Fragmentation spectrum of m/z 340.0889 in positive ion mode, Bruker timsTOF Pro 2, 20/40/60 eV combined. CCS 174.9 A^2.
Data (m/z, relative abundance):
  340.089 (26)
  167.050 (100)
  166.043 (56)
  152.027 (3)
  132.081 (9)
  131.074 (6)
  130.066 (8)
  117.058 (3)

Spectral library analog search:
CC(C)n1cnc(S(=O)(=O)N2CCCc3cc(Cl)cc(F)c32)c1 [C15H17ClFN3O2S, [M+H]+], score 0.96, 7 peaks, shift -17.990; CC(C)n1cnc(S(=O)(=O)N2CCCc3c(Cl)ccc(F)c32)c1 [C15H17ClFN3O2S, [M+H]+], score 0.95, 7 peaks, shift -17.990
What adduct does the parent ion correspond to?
[M+H]+
Give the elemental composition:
C15H18ClN3O2S
Peak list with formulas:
166.043 C9H9ClN+, 132.081 C9H10N+, 130.066 C9H8N+
Write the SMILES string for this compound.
CC(C)n1cnc(S(=O)(=O)N2CCCc3cccc(Cl)c32)c1
Best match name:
8-chloro-1-{[1-(propan-2-yl)-1H-imidazol-4-yl]sulfonyl}-1,2,3,4-tetrahydroquinoline
